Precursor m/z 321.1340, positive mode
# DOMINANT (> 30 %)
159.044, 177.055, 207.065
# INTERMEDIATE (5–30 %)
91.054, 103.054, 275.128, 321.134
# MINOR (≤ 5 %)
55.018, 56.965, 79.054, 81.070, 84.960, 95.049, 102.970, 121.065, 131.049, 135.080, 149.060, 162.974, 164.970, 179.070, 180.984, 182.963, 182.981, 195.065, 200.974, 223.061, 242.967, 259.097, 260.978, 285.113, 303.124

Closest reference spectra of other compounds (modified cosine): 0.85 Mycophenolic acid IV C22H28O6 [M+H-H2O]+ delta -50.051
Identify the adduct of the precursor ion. [M+H]+
Formulas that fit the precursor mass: C17H20O6 (+2.3 ppm), C12H21ClF4N2O (-3.5 ppm), C15H25FO2S2 (-4.0 ppm), C11H21FN6S2 (+4.4 ppm), C12H22Cl2N6 (-4.9 ppm); 27 CHNOPSFCl formulas within 5 ppm
Predicted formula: C17H20O6
Determine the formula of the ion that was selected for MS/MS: C17H21O6+
Classify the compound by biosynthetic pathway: Polyketides > Cyclic polyketides
Functional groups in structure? carboxylic acid, lactone, phenol, methoxy, benzene ring
What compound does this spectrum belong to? mycophenolic acid
Inferred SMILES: C(C)(=CCc1c(O)c2c(c(C)c1OC)COC2=O)CCC(=O)O
Instrument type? Orbitrap ID-X
CE: NCE 20/30/60 merged
